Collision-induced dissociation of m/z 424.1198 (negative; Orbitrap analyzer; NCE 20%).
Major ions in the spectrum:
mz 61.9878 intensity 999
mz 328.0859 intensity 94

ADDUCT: [M+Cl]-
NEUTRAL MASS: 389.1506
CANDIDATE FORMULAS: C20H24ClN3O3 (-0.6 ppm), C16H25F2N5S2 (-4.0 ppm), C19H21F2N5S (+4.7 ppm); 50 CHNOPSFCl formulas within 5 ppm
FORMULA: C20H24ClN3O3
PRECURSOR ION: C20H24Cl2N3O3-
SMILES: Cn1c(C(=O)N2CCCC(C(=O)N3CCOCC3)C2)c(Cl)c2ccccc21
